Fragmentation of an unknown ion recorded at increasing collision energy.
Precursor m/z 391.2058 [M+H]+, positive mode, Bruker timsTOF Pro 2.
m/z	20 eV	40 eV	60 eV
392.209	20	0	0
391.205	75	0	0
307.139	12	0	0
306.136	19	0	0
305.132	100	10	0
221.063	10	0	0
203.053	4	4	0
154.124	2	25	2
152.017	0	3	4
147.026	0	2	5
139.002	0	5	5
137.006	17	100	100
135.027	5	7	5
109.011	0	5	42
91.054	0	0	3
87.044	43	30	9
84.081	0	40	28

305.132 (C16H21N2O2S+) dominates at low energy and 137.006 (C7H5OS+) at high energy.
Candidate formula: C21H30N2O3S
Give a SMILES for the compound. CC(C)C(=O)N1CCC(NC(=O)c2ccccc2SCC2CCCO2)CC1
